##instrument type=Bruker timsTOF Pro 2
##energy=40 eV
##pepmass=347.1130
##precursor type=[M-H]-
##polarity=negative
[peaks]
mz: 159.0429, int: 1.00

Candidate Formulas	C11H23ClF2N4O2S (+1.3 ppm), C17H15F3N4O (+1.4 ppm), C19H16N4O3 (-5.6 ppm), C13H24Cl2F2N2O2 (+5.7 ppm); 91 CHNOPSFCl formulas within 10 ppm
Formula	C17H15F3N4O
Groups	amide; benzene ring; pyridine; trifluoromethyl
Smiles	c1ccn2c(CCNC(=O)Cc3cccc(C(F)(F)F)c3)nnc2c1
